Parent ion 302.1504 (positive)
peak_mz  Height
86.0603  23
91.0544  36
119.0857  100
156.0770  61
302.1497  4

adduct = [M+H]+
candidate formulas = C16H19N3O3 (+1.6 ppm), C8H24ClN7OS (-6.8 ppm), C9H24FN5OS2 (+8.3 ppm); 31 CHNOPSFCl formulas within 10 ppm
formula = C16H19N3O3
smiles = C1CN(C(=O)C(CC)c2ccccc2)C(c2ncon2)CO1
name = 1-[3-(1,2,4-oxadiazol-3-yl)morpholin-4-yl]-2-phenylbutan-1-one
instrument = Bruker timsTOF Pro 2
collision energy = 20 eV
ccs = 166.3
